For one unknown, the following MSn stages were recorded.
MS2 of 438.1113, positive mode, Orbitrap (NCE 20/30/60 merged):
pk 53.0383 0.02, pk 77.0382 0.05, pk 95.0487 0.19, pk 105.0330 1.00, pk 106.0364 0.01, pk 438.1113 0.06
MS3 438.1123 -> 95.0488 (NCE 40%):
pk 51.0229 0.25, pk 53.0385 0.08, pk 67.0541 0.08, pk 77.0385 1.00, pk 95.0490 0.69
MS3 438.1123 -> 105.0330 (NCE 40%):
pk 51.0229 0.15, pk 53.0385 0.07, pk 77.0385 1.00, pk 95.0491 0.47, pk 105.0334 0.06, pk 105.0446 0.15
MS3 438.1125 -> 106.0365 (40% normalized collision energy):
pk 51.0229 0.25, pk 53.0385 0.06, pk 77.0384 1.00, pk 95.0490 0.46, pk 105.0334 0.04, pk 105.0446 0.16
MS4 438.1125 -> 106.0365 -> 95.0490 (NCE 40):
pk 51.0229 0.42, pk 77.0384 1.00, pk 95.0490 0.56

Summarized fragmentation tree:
C22H20N3O5S+ -(C15H15N3O4S)-> C7H5O+
{"adduct": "[M+H]+", "formula": "C22H19N3O5S", "smiles": "COc1cc(NC2=NS(=O)(=O)c3ccccc32)c(OC)cc1NC(=O)c1ccccc1"}
